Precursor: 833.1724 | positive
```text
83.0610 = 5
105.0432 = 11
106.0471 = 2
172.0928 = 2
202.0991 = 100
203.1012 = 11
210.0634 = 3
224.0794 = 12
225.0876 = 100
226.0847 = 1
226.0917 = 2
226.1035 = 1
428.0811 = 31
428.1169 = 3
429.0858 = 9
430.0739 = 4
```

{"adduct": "[2M+Na]+", "formula": "C19H20ClN3O3S", "precursor_ion": "C38H40Cl2N6NaO6S2+", "groups": "sulfonamide; benzene ring; pyrazole; aryl chloride", "smiles": "Cc1cc(S(=O)(=O)Nc2c(C)n(C)n(-c3ccccc3)c2=O)c(C)cc1Cl", "name": "4-chloro-N-(1,5-dimethyl-3-oxo-2-phenyl-2,3-dihydro-1H-pyrazol-4-yl)-2,5-dimethylbenzene-1-sulfonamide", "instrument": "Bruker timsTOF Pro 2", "collision_energy": "60 eV", "ccs": "282.3"}
